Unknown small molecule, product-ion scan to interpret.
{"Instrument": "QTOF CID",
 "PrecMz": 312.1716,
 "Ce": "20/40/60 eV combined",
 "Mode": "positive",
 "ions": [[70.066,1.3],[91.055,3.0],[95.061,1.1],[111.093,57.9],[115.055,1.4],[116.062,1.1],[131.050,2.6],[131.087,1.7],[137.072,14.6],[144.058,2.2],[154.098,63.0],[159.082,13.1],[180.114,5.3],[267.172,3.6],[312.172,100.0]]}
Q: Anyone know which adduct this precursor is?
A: [M+H]+
Q: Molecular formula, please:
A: C18H21N3O2
Q: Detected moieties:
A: amide; benzene ring; furan; pyrazole
Q: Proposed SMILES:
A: Cc1nn(C)c(C)c1C(=O)NC(C)c1oc2ccccc2c1C
